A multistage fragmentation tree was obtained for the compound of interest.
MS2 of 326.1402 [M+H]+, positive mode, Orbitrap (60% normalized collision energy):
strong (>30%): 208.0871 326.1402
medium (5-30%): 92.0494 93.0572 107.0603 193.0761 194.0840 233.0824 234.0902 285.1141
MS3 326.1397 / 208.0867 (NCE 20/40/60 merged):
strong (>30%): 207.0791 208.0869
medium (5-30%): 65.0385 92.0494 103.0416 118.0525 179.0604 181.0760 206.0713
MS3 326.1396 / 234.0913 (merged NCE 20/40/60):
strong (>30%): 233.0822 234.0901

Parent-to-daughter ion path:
C20H16N5+, minus C7H6N2 gives C13H10N3+
FORMULA	C20H15N5
SMILES	c1cc(Nc2nc3ccccc3[nH]2)cc(-c2nc3ccccc3[nH]2)c1
